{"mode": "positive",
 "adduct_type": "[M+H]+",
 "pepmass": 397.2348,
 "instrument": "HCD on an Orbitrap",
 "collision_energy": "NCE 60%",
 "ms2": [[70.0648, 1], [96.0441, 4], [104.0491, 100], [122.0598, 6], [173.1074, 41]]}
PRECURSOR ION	C21H29N6O2+
FRAGMENTS	173.1074 C11H13N2+
FORMULA	C21H28N6O2
RDBE	11
GROUPS	secondary amine; pyridine; pyrrolidine; imidazole; pyrimidine
SMILES	CC(C)c1nc(CNC2CCN(c3cc(=O)n(C)c(=O)n3C)C2)c2ccccn12
